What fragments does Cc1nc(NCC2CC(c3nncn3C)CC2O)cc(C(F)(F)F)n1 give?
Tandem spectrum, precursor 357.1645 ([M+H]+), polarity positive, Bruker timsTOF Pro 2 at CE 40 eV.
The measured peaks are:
| mass | intensity (%) | label |
| ----- | ----- | ----- |
| 77.038 | 3 | C6H5+ |
| 79.054 | 7 | C6H7+ |
| 84.056 | 15 | C3H6N3+ |
| 97.065 | 4 | C6H9O+ |
| 134.072 | 3 |  |
| 146.072 | 4 | C8H8N3+ |
| 147.080 | 17 |  |
| 149.096 | 2 |  |
| 150.103 | 6 | C8H12N3+ |
| 160.087 | 2 | C9H10N3+ |
| 161.032 | 3 | C6H4F3N2+ |
| 162.103 | 100 | C9H12N3+ |
| 178.059 | 10 | C6H7F3N3+ |
| 180.113 | 3 | C9H14N3O+ |
| 190.059 | 25 | C7H7F3N3+ |
| 256.105 | 5 | C12H13F3N3+ |
| 322.127 | 4 | C15H15F3N5+ |
| 339.154 | 12 | C15H18F3N6+ |
| 357.164 | 4 | C15H20F3N6O+ |
